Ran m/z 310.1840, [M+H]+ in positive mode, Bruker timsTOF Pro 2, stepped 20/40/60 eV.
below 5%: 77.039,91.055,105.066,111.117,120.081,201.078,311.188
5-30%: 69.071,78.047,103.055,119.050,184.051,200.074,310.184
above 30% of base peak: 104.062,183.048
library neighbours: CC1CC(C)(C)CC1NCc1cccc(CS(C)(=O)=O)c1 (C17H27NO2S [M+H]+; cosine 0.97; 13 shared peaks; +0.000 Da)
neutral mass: 309.1763
candidate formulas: C15H21F2N5 (+0.7 ppm), C17H27NO2S (+1.5 ppm), C14H25F2NO4 (+5.0 ppm); 16 CHNOPSFCl formulas within 10 ppm
formula: C17H27NO2S
fragments: 200.074 C9H14NO2S+; 183.048 C9H11O2S+; 111.117 C8H15+; 104.062 C8H8+; 103.055 C8H7+; 78.047 C6H6+; 69.071 C5H9+
groups: sulfone, secondary amine, benzene ring
smiles: CCCC(NCc1cccc(CS(C)(=O)=O)c1)C1CCC1
name: (1-cyclobutylbutyl)({[3-(methanesulfonylmethyl)phenyl]methyl})amine
